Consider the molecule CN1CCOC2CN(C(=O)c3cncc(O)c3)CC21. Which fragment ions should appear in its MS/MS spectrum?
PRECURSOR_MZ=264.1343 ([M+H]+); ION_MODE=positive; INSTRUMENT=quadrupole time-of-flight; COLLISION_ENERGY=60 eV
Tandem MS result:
122.0253 56
112.0759 21
96.0452 20
94.0294 999
76.0185 140
75.0103 25
66.0342 21
CCS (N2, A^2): 159.0
